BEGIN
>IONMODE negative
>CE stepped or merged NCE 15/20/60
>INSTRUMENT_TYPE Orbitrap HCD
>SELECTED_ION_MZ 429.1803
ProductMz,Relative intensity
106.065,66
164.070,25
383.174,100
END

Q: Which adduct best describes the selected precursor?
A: [M+HCOO]-
Q: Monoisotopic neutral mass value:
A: 384.1838
Q: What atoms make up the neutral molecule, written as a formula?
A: C25H24N2O2
Q: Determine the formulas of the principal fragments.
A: 383.174 C25H23N2O2-, 164.070 C9H10NO2-, 106.065 C7H8N-
Q: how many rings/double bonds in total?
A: 15
Q: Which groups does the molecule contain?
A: amide; benzene ring; indole
Q: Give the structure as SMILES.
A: Cc1ccc(OCC(=O)NCC(c2ccccc2)c2c[nH]c3ccccc23)cc1
Q: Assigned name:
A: N-[2-(1H-indol-3-yl)-2-phenylethyl]-2-(4-methylphenoxy)acetamide
